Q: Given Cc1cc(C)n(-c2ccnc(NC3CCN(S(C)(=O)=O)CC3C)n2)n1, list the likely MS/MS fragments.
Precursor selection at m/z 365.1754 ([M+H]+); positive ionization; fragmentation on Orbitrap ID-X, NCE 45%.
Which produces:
41.039:5[C3H5+] 68.050:7[C4H6N+] 69.070:95[C5H9+] 79.054:3[C6H7+] 81.001:12[CH5O2S+] 81.070:4[C6H9+] 82.065:5[C5H8N+] 96.081:98[C6H10N+] 97.076:7[C5H9N2+] 97.089:18[C6H11N+] 98.097:100[C6H12N+] 108.011:16[C2H6NO2S+] 176.074:47[C7H14NO2S+] 190.109:66[C9H12N5+] 202.109:4[C10H12N5+] 365.173:3
